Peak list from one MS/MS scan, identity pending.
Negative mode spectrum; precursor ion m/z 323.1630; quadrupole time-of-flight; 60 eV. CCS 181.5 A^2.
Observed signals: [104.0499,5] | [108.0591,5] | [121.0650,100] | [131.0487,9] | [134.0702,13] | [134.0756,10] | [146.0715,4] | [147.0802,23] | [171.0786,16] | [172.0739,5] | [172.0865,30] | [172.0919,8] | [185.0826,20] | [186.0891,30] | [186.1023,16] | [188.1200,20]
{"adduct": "[M-H]-", "formula": "C17H20N6O", "smiles": "O=C(c1cccnn1)N1CC(c2nc(C3CC3)n[nH]2)C(C2CC2)C1", "name": "3-[(3R,4R)-3-cyclopropyl-4-(3-cyclopropyl-1H-1,2,4-triazol-5-yl)pyrrolidine-1-carbonyl]pyridazine"}
